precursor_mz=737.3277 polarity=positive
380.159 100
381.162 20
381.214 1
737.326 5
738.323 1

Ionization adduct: [2M+Na]+. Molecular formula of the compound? C19H23N3O4. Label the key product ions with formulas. 380.159 C19H23N3NaO4+. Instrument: Bruker timsTOF Pro 2. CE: 20 eV. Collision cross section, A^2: 281.7.
